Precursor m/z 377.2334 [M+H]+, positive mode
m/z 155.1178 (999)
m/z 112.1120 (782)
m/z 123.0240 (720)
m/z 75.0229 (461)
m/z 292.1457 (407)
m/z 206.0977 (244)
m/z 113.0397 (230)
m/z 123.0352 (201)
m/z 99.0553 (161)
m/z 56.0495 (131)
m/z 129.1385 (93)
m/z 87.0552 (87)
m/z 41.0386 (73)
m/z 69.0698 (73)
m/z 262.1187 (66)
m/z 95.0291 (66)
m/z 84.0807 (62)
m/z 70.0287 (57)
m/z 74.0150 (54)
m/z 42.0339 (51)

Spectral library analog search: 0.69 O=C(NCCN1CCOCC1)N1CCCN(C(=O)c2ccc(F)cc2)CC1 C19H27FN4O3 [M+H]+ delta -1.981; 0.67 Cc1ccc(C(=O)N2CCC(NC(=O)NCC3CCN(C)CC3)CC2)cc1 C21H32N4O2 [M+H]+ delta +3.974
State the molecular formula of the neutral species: C20H29FN4O2
Unsaturation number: 8
Proposed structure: O=C(NCCN1CCCCC1)NC1CCN(C(=O)c2ccccc2F)CC1
Instrument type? Orbitrap ID-X, MSn scans merged into one pseudo-MS2
Energy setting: NCE 20/30/40/60 merged
